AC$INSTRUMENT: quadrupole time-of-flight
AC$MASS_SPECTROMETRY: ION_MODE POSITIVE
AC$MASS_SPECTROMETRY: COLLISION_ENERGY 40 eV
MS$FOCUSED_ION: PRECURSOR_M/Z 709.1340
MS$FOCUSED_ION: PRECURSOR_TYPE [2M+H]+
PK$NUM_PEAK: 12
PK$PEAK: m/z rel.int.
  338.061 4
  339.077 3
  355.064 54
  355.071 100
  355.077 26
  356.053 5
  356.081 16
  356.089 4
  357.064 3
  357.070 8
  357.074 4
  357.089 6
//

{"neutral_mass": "354.0638", "formula": "C19H12F2N2OS", "fragments": "355.071 C19H13F2N2OS+"}
